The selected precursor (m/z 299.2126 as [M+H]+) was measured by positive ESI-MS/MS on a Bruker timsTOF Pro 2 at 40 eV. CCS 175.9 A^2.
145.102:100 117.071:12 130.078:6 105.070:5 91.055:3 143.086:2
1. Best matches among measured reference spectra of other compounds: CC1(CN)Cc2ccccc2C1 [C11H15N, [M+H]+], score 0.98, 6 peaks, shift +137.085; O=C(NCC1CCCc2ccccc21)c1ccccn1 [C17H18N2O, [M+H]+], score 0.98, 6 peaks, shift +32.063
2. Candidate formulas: C16H27FN2O2 (-1.1 ppm), C19H26N2O (+2.7 ppm), C17H31O2P (-2.8 ppm), C9H24F2N8O (+4.1 ppm); 11 CHNOPSFCl formulas within 10 ppm
3. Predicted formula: C19H26N2O
4. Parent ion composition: C19H27N2O+
5. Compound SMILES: O=C(NC1CC1)C1CCCN1Cc1ccc2c(c1)CCCC2
